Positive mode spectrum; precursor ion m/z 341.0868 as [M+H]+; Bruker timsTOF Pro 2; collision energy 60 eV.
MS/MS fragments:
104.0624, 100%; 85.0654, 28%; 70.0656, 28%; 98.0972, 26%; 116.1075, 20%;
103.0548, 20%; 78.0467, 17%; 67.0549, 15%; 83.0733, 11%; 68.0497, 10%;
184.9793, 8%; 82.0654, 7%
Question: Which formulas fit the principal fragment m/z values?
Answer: 116.1075 C6H14NO+; 104.0624 C8H8+; 103.0548 C8H7+; 98.0972 C6H12N+; 85.0654 C5H9O+; 78.0467 C6H6+; 70.0656 C4H8N+; 67.0549 C5H7+
Question: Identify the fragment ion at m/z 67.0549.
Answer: C5H7+
Question: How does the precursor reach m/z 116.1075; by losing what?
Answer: C9H8BrNO
Question: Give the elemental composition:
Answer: C15H21BrN2O2
Question: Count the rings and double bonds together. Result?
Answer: 6
Question: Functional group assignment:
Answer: urea, benzene ring, aryl bromide
Question: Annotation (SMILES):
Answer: CC(NC(=O)N(C)CC1CCCO1)c1ccc(Br)cc1
